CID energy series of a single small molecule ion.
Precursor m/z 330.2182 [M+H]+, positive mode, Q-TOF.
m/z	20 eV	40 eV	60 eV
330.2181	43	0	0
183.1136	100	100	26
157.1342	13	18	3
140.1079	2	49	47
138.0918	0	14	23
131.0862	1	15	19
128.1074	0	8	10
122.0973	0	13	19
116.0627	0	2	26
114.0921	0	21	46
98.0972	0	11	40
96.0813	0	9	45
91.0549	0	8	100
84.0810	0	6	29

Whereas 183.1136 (C9H15N2O2+) is the most intense fragment under gentle conditions, 91.0549 (C7H7+) prevails under harsh ones.
FORMULA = C19H27N3O2
SMILES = O=C(NCC1CN2CCCC2CO1)NCC1CC1c1ccccc1
